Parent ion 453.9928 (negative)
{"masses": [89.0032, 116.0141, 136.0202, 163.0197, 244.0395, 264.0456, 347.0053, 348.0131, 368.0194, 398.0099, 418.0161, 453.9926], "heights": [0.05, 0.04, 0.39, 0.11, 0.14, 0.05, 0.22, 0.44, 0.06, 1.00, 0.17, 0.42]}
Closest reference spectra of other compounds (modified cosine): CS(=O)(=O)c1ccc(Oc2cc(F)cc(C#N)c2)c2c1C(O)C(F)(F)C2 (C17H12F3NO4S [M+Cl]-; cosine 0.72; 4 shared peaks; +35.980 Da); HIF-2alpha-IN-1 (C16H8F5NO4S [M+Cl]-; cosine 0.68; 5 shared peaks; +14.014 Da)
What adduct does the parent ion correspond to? [M+Cl]-
Neutral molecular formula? C17H10F5NO4S
Looking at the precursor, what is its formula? C17H10ClF5NO4S-
Determine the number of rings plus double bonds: 11
Class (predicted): Organooxygen compounds / Ethers
2D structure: N#Cc1cc(F)cc(Oc2ccc(S(=O)(=O)C(F)F)c3c2CC(F)(F)C3O)c1
Which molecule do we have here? (Rac)-PT2399
MS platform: Orbitrap ID-X, MSn scans merged into one pseudo-MS2
Which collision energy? NCE 15/20/40/60 merged
